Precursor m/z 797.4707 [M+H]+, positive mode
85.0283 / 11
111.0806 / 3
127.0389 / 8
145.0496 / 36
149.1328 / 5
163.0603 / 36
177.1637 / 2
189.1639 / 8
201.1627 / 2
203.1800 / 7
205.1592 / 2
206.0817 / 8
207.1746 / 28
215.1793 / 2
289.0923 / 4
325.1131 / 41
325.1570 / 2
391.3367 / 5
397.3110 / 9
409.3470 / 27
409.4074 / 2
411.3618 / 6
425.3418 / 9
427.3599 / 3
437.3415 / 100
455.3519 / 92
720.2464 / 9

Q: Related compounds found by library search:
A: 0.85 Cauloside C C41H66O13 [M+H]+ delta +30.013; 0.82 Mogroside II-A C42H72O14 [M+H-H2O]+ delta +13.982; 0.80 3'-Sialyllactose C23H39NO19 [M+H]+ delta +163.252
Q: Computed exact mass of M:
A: 796.4609
Q: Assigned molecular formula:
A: C42H68O14
Q: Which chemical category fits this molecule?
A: Lipids and lipid-like molecules > Prenol lipids > Terpene glycosides
Q: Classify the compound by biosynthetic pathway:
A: Terpenoids; Triterpenoids; Oleanane triterpenoids
Q: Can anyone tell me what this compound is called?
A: (3beta,5xi,9xi)-3-{[2-O-(beta-D-Glucopyranosyl)-beta-D-glucopyranosyl]oxy}-23-hydroxyolean-12-en-28-oic acid
Q: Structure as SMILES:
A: CC1(C)CCC2(C(=O)O)CCC3(C)C(=CCC4C5(C)CCC(OC6OC(CO)C(O)C(O)C6OC6OC(CO)C(O)C(O)C6O)C(C)(CO)C5CCC43C)C2C1
Q: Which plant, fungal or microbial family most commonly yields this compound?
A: Araliaceae
Q: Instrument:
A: Orbitrap ID-X
Q: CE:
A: NCE 15
